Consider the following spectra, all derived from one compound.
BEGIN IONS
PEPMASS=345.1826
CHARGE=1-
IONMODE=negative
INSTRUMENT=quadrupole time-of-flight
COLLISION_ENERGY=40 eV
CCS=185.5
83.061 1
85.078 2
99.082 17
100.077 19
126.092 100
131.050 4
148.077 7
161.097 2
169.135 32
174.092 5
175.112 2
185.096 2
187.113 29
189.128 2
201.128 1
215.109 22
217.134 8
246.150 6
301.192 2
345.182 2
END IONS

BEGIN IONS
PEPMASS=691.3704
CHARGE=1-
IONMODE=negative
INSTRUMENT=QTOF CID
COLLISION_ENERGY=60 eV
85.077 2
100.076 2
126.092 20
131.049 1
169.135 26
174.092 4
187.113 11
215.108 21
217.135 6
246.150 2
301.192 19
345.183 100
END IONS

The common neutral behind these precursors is 346.1899 from 345.1826 as [M-H]-; 346.1888 from 691.3704 as [2M-H]-.
Predicted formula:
C19H26N2O4
Which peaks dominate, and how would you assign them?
from the [2M-H]- precursor, 345.183 C19H25N2O4-, 301.192 C18H25N2O2-, 215.108 C14H15O2-, 169.135 C9H17N2O-, 126.092 C7H12NO-
What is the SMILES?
C1CN(C(=O)CCc2ccc(C(=O)O)cc2)CCN1C(=O)C(C)(C)C
